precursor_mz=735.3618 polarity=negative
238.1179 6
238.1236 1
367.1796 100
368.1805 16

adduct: [2M-H]-
neutral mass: 368.1848
formula: C20H24N4O3
fragments: 238.1179 C11H16N3O3-
smiles: Cc1cc(C(=O)NC(Cc2c[nH]c3ccccc23)C(=O)O)nn1C(C)(C)C
instrument: Bruker timsTOF Pro 2
collision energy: 40 eV
ccs: 264.5
